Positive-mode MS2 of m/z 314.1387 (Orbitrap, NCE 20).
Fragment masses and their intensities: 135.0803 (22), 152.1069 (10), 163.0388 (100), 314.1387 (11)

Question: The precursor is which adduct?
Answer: [M+H]+
Question: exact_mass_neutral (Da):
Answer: 313.1314
Question: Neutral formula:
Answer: C18H19NO4
Question: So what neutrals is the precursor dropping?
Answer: C9H6O3 (a caffeoyl unit) to 152.1069
Question: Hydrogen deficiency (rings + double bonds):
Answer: 10
Question: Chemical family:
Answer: Phenols
Question: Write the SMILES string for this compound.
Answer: COc1ccc(CCNC(=O)C=Cc2ccc(O)c(O)c2)cc1
Question: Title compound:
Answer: N-Caffeoyl O-methyltyramine
